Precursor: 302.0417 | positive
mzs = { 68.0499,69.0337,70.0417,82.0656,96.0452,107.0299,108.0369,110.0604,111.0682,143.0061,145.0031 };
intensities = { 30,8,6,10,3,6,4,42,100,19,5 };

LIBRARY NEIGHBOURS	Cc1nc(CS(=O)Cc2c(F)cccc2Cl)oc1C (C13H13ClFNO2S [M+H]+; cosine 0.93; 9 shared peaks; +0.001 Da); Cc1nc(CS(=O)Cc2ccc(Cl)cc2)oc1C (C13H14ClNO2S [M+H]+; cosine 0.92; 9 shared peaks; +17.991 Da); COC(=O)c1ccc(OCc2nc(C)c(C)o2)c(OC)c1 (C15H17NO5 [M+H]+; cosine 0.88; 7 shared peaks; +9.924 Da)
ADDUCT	[M+H]+
FORMULA	C13H13ClFNO2S
PRECURSOR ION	C13H14ClFNO2S+
FRAGMENTS	111.0682 C6H9NO+; 110.0604 C6H8NO+; 68.0499 C4H6N+
GROUPS	benzene ring; aryl fluoride; aryl chloride
SMILES	Cc1nc(CS(=O)Cc2ccc(F)cc2Cl)oc1C
NAME	2-{[(2-chloro-4-fluorophenyl)methanesulfinyl]methyl}-4,5-dimethyl-1,3-oxazole
INSTRUMENT	Bruker timsTOF Pro 2
COLLISION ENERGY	60 eV
CCS	154.9
